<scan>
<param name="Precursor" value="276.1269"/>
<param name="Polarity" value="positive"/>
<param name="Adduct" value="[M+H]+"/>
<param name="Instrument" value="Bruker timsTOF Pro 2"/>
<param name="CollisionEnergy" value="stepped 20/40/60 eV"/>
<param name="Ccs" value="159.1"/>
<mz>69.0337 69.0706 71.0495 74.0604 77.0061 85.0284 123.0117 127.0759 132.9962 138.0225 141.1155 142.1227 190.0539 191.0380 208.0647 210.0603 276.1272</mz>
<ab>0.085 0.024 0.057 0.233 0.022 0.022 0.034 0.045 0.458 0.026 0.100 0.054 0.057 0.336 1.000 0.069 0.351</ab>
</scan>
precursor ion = C12H22NO4S+
fragments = 208.0647 C7H14NO4S+, 191.0380 C7H11O4S+, 141.1155 C8H15NO+, 132.9962 C4H5O3S+, 74.0604 C3H8NO+
formula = C12H21NO4S
smiles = CC(C(=O)NC1CCCC1)S(=O)(=O)C1CCOC1
name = N-cyclopentyl-2-(oxolane-3-sulfonyl)propanamide
